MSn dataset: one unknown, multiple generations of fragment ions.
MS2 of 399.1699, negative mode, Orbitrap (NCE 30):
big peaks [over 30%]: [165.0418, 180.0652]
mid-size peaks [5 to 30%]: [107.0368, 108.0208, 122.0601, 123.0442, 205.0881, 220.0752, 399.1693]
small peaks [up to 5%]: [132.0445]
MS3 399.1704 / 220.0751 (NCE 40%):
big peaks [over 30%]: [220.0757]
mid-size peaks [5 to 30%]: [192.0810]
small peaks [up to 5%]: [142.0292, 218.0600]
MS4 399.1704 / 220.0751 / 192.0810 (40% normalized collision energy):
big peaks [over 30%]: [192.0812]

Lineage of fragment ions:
C25H23N2O3-, minus C10H13NO2 gives C15H10NO-, minus CO gives C14H10N-
1. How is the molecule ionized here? [M-H]-
2. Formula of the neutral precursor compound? C25H24N2O3
3. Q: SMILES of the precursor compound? COc1ccc(OCC(=O)NCC(c2ccccc2)c2c[nH]c3ccccc23)cc1
